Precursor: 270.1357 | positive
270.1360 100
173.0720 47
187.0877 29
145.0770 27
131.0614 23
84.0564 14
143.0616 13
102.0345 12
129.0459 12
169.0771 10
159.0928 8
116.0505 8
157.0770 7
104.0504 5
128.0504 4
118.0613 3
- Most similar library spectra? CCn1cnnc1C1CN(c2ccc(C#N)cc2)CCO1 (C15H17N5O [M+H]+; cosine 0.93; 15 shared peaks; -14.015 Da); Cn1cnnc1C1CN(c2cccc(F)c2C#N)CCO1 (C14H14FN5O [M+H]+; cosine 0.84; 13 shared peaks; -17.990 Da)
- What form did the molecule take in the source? [M+H]+
- Neutral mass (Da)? 269.1277
- Give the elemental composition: C14H15N5O
- Best-matching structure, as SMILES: Cn1cnnc1C1CN(c2ccc(C#N)cc2)CCO1
- Instrument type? Bruker timsTOF Pro 2
- CE: 20/40/60 eV combined
- Collision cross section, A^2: 166.3
